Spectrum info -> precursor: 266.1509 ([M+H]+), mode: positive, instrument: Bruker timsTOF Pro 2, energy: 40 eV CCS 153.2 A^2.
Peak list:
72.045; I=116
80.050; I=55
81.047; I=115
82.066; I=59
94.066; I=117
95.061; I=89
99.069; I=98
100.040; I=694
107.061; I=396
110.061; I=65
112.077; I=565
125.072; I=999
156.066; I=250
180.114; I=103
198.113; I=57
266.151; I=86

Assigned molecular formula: C13H19N3O3. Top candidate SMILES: CC1CC(N2CCOC(Cn3cccn3)C2)C(=O)O1.
